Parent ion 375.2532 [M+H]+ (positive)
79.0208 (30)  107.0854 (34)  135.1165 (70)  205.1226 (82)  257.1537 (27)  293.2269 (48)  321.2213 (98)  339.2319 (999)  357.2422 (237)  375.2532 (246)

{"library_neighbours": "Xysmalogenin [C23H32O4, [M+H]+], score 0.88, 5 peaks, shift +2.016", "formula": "C23H34O4", "fragments": "357.2422 C23H33O3+; 339.2319 C23H31O2+; 321.2213 C23H29O+; 205.1226 C13H17O2+; 135.1165 C10H15+", "neutral_losses": "H2O (water) to 357.2422; H4O2 (two waters) to 339.2319", "np_class": "Terpenoids / Steroids", "smiles": "C1CC2(C)C(C3=CC(=O)OC3)CCC2(O)C2CCC3CC(O)CCC3(C)C12", "name": "Uzarigenin", "main_family": "Apocynaceae", "instrument": "Orbitrap ID-X", "collision_energy": "NCE 15%"}
